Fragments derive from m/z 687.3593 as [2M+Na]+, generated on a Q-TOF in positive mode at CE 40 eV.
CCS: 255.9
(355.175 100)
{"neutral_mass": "332.1848", "formula": "C17H24N4O3"}
